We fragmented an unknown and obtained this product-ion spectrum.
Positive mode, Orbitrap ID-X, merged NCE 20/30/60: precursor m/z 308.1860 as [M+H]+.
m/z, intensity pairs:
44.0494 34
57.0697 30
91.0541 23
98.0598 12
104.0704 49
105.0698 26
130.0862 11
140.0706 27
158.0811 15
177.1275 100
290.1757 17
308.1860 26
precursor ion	C17H26NO4+
diagnostic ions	57.0697 = butyl cation
formula	C17H25NO4
rdbe	6
groups	carboxylic acid; amide; benzene ring
smiles	c1cc(OC(C)C(=O)N(C)CCC(=O)O)cc(C(C)(C)C)c1
